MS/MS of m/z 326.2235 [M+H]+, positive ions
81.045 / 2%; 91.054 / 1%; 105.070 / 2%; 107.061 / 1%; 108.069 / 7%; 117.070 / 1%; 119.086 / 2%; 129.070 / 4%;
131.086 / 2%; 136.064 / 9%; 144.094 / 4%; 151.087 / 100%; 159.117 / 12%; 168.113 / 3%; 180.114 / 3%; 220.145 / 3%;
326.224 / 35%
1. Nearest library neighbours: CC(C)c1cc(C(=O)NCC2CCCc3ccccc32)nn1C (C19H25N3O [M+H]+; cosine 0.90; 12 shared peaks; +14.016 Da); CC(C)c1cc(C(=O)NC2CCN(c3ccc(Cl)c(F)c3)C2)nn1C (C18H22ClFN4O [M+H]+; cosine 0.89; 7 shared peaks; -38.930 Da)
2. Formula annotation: C20H27N3O
3. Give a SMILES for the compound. Cc1ccc(C)c(C2CCCN2C(=O)c2cc(C(C)C)n(C)n2)c1
4. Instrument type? Bruker timsTOF Pro 2
5. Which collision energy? stepped 20/40/60 eV
6. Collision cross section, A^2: 177.5
